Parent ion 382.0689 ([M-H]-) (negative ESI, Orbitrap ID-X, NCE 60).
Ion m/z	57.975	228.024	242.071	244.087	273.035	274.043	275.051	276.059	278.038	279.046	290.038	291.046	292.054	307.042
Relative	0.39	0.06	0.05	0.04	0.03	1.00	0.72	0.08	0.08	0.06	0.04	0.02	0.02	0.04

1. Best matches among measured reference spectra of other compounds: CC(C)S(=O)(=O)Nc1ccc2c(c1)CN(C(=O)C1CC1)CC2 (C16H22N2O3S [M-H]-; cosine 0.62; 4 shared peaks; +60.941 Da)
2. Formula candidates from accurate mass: C19H17N3O2S2 (-0.1 ppm), C15H20ClF2NO4S (-2.1 ppm), C11H23Cl2NO9 (+3.1 ppm), C9H20Cl2FN5O6 (-3.4 ppm), C21H18ClNO2S (+3.9 ppm); 83 CHNOPSFCl formulas within 5 ppm
3. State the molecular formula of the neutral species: C19H17N3O2S2
4. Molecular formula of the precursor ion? C19H16N3O2S2-
5. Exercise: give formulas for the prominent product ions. 274.043 C16H8N3S-
6. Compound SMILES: CC(C)S(=O)(=O)c1ccc2nccc(Nc3ccc4scnc4c3)c2c1
